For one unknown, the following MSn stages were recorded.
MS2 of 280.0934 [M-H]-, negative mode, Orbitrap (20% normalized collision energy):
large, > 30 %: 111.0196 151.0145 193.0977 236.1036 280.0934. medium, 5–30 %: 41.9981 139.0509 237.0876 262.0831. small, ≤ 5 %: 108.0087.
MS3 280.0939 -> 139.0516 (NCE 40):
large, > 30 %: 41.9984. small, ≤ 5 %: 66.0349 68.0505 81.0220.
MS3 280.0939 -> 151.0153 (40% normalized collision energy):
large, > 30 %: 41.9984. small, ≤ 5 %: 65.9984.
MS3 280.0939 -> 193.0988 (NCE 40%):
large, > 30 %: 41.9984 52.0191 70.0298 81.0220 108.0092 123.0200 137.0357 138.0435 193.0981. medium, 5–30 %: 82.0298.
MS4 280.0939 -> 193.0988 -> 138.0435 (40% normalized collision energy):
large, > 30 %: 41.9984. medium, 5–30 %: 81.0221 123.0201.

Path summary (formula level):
C12H14N3O5- -(C6H11NO2)-> C6H3N2O3-
What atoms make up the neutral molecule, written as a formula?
C12H15N3O5
What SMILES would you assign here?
O=C(O)CN(CC1CC1)C(=O)Cn1ccc(=O)[nH]c1=O
